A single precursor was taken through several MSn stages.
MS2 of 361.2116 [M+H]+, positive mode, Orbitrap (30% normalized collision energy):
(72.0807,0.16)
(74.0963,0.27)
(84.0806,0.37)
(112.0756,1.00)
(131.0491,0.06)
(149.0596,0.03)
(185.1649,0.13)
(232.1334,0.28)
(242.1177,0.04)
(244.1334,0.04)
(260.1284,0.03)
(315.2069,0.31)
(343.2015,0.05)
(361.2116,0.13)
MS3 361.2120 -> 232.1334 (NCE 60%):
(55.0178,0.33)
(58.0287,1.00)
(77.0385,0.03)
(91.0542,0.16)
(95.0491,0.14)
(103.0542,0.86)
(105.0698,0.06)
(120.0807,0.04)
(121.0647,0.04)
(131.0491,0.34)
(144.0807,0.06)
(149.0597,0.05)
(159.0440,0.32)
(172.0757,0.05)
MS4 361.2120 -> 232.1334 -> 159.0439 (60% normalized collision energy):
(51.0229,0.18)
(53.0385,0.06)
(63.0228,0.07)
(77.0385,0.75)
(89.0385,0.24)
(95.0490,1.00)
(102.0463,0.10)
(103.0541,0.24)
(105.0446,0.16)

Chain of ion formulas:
C20H29N2O4+ -(C6H11NO2)-> C14H18NO2+ -(C4H11N)-> C10H7O2+
FORMULA: C20H28N2O4
SMILES: CC(C)N(C)C(=O)C1CCN(C(=O)CCc2ccc(C(=O)O)cc2)CC1
